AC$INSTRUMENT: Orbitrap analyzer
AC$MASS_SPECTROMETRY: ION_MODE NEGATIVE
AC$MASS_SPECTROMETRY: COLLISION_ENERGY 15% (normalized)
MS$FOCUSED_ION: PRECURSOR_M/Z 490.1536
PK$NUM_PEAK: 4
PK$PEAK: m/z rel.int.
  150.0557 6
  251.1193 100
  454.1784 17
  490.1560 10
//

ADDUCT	[M+Cl]-
FORMULA	C27H25N3O4
PRECURSOR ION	C27H25ClN3O4-
FRAGMENTS	454.1784 C27H24N3O4-; 251.1193 C16H15N2O-; 150.0557 C8H8NO2-
NEUTRAL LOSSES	ClH (hydrogen chloride) to 454.1784
NAME	1-(4-acetyl-3,4-dihydro-2H-1,4-benzoxazine-2-carbonyl)-N-phenyl-1,2,3,4-tetrahydroquinoline-2-carboxamide
SMILES	CC(=O)N1CC(C(=O)N2c3ccccc3CCC2C(=O)Nc2ccccc2)Oc2ccccc21
